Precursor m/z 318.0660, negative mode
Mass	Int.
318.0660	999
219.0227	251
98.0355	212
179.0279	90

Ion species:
[M-H]-
Neutral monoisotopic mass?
319.0739
Molecular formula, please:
C13H13N5O3S
Label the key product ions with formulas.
219.0227 C10H7N2O2S-; 179.0279 C8H7N2OS-; 98.0355 C3H4N3O-
What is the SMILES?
Cc1noc(NC(=O)Cn2cnc3sc(C)c(C)c3c2=O)n1
Which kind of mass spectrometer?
Orbitrap ID-X
CE:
20% (normalized)
